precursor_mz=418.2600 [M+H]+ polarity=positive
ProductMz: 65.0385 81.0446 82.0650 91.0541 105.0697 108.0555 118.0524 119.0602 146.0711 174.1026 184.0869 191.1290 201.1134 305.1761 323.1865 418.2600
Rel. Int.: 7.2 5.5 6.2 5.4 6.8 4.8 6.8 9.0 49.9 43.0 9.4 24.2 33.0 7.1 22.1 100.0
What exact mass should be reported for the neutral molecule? 417.2529. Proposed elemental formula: C25H31N5O. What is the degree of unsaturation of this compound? 13. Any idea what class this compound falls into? Organoheterocyclic compounds / Piperidines. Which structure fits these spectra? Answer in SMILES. O=C(CCc1ccccc1)N1CCCC2(C1)Nc1cccnc1N=C2NC1CCCC1. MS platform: Orbitrap ID-X, MSn scans merged into one pseudo-MS2. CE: stepped or merged NCE 20/40/45/60.
